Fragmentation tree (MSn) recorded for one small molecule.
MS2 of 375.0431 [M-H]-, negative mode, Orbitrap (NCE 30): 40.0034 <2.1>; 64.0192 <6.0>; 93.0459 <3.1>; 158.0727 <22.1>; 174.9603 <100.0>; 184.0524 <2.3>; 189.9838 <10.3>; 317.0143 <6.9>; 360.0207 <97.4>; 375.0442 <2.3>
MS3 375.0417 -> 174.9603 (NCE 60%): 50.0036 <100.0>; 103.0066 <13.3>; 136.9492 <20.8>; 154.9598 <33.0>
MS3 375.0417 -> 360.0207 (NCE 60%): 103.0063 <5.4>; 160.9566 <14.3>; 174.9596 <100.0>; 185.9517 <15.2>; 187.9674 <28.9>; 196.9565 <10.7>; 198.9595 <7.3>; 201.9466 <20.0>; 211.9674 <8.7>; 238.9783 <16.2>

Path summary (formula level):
C17H13Cl2N4O2- -(C11H10N3O)-> C6H3Cl2NO-
C17H13Cl2N4O2- -(CH3)-> C16H10Cl2N4O2-
Question: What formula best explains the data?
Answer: C17H14Cl2N4O2
Question: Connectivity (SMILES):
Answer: c1nn(-c2ccccn2)c(C)c1C(=O)Nc1cc(Cl)c(OC)c(Cl)c1
